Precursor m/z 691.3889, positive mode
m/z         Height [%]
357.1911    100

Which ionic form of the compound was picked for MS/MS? [2M+Na]+
Which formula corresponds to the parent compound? C17H26N4O3
Instrument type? Bruker timsTOF Pro 2
Which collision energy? 40 eV
CCS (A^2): 259.1
